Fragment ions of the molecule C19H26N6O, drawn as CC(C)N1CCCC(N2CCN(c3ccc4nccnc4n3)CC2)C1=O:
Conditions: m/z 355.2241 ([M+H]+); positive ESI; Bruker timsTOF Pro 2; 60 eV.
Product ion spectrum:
# m/z|I(rel) [%]|label
112.1129|13|C7H14N+
130.0409|58|C7H4N3+
146.0721|48|
147.0684|23|C7H7N4+
171.0679|15|C9H7N4+
173.0830|100|C9H9N4+
184.0752|9|
199.0986|78|C11H11N4+
CCS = 189.6
